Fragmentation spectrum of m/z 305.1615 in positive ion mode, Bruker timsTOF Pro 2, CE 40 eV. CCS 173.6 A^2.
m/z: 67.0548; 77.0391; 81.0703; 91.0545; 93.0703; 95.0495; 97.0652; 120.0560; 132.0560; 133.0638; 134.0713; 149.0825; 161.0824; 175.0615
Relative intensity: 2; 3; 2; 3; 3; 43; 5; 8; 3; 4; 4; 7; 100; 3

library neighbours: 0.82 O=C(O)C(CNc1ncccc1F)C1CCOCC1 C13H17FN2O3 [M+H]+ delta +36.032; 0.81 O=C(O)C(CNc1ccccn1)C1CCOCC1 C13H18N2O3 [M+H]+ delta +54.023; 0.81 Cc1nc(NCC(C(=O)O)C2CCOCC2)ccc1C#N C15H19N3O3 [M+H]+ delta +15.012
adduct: [M+H]+
formula: C15H20N4O3
groups: carboxylic acid; pyrazole
smiles: Cc1cc2c(NCC(C(=O)O)C3CCOCC3)nccn2n1
